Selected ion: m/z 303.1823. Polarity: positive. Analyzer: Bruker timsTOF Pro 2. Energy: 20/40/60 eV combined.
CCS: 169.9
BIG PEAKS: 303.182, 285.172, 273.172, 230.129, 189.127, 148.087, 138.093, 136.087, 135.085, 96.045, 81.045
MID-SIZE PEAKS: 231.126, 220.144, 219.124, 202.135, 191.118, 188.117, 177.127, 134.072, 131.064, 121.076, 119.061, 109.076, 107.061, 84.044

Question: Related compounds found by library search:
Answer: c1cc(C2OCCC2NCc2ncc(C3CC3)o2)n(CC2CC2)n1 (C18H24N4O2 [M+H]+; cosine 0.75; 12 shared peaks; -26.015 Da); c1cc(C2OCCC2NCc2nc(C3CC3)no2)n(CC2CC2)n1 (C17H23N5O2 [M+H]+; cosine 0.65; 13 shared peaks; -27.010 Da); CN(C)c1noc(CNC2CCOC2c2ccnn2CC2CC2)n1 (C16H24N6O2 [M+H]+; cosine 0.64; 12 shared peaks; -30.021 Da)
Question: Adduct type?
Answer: [M+H]+
Question: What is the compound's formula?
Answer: C16H22N4O2
Question: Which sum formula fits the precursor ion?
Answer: C16H23N4O2+
Question: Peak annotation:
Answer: 285.172 C16H21N4O+, 273.172 C15H21N4O+, 96.045 C5H6NO+
Question: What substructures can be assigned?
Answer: secondary amine, pyrazole
Question: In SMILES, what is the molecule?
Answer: Cc1cnc(CNC2CCOC2c2ccnn2CC2CC2)o1
Question: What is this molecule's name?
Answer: (2S,3S)-2-[1-(cyclopropylmethyl)-1H-pyrazol-5-yl]-N-[(5-methyl-1,3-oxazol-2-yl)methyl]oxolan-3-amine
